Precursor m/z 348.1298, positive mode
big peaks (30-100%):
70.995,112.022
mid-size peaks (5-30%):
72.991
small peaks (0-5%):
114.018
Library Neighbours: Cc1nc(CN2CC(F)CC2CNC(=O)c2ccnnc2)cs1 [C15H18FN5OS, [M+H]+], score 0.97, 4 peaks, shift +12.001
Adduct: [M+H]+
Candidate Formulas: C10H18ClN9O3 (+1.2 ppm), C8H20ClF2N9S (+1.8 ppm), C16H18FN5OS (+2.6 ppm), C13H22N3O6P (-6.0 ppm), C8H17ClF3N9O (+8.2 ppm); 70 CHNOPSFCl formulas within 10 ppm
Formula: C16H18FN5OS
Fragments: 112.022 C5H6NS+
Smiles: Cc1nc(CN2CC(F)CC2CNC(=O)c2cc(C#N)c[nH]2)cs1
Instrument: Bruker timsTOF Pro 2
Collision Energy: 60 eV
Ccs: 184.6
